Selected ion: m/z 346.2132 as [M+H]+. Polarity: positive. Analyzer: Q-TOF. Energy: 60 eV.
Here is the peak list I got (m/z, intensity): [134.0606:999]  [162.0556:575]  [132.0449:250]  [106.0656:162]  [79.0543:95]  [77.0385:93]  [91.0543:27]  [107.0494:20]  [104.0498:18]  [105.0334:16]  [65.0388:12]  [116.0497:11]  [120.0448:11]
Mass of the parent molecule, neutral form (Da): 345.2052. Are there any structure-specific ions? 107.0494 = hydroxybenzyl; 91.0543 = benzyl/tropylium; 77.0385 = phenyl. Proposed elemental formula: C19H27N3O3. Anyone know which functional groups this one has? lactam; tertiary amine; benzene ring; piperazine. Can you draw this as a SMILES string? CC1CN(C2CCOCC2)CCN1Cc1ccc2c(c1)NC(=O)CO2. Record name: 6-{[(2S)-2-methyl-4-(oxan-4-yl)piperazin-1-yl]methyl}-3,4-dihydro-2H-1,4-benzoxazin-3-one.
